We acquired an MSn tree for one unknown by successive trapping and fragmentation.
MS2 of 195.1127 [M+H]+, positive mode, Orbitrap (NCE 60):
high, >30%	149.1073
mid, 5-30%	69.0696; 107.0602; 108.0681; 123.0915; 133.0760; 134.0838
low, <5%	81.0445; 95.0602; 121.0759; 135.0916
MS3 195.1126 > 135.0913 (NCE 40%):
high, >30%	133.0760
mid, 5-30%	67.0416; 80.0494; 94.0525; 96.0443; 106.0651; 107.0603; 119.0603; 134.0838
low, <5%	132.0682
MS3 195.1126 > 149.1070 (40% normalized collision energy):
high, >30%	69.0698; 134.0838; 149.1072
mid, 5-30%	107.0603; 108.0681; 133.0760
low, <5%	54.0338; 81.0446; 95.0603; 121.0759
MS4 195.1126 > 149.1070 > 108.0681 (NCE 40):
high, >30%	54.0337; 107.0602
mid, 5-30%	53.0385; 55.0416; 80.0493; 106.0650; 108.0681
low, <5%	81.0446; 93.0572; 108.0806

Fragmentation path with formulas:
C10H15N2O2+ -(C2H4O2)-> C8H11N2+
C10H15N2O2+ -(CH2O2)-> C9H13N2+ -(C3H5)-> C6H8N2+
Give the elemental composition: C10H14N2O2. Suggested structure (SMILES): CC1CCCn2c(CC(=O)O)cnc21.
